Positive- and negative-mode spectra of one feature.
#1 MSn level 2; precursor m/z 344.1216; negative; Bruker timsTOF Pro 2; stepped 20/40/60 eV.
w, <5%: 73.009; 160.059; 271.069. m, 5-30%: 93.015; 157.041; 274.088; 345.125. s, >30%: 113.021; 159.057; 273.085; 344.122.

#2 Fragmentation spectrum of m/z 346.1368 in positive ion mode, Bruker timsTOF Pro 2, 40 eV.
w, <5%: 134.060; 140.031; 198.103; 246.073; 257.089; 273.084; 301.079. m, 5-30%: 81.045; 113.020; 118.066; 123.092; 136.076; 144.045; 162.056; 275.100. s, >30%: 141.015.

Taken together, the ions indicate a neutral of 345.1289 from 344.1216 as [M-H]-, 345.1295 from 346.1368 as [M+H]+.
{"formula": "C18H17F2N3O2", "fragments": "from the [M+H]+ precursor, 275.100 C15H13F2N2O+; 141.015 C7H3F2O+; 118.066 C8H8N+; 113.020 C6H3F2+; 81.045 C4H5N2+", "smiles": "CCNC(=O)N1CCc2ccc(NC(=O)c3ccc(F)c(F)c3)cc21", "name": "6-(3,4-difluorobenzamido)-N-ethyl-2,3-dihydro-1H-indole-1-carboxamide"}
